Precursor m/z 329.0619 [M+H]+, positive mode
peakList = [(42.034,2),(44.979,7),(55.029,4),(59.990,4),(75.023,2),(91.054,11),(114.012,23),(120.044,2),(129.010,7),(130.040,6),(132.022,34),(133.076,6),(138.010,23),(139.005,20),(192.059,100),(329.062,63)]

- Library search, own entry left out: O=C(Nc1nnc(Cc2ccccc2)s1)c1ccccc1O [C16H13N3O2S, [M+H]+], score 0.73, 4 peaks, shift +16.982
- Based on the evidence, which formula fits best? C16H13ClN4S
- Are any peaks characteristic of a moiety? 91.054 = benzyl/tropylium
- Translate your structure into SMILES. Clc1ccccc1C1Nn2c(Cc3ccccc3)nnc2S1
- MS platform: Orbitrap ID-X
- Which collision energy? merged NCE 20/30/60
